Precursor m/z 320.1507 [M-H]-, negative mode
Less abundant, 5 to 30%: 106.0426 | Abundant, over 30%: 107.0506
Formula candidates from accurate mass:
C17H23NO5 (+1.1 ppm), C12H23F4NO4 (+5.2 ppm), C7H22ClF2N9O (-7.5 ppm); 27 CHNOPSFCl formulas within 10 ppm
Formula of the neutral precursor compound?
C17H23NO5
Annotate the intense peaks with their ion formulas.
107.0506 C7H7O-, 106.0426 C7H6O-
RDBE:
7
Which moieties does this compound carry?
carboxylic acid; amide; benzene ring; morpholine
Structure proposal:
O=C(O)CC1CN(C(=O)CCCOc2ccccc2C)CCO1
Which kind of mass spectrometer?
Bruker timsTOF Pro 2
Energy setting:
60 eV
Collision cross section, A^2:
190.8
